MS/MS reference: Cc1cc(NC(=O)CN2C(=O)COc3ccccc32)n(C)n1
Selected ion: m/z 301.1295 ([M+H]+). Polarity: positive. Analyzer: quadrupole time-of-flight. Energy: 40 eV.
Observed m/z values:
	134.061,100% "C8H8NO+"
	112.088,98% "C5H10N3+"
	162.056,20% "C9H8NO2+"
	107.050,10% "C7H7O+"
	97.064,6%
	95.061,6% "C5H7N2+"
	124.088,4% "C6H10N3+"
	106.066,4% "C7H8N+"
	77.039,4% "C6H5+"
	79.055,3% "C6H7+"
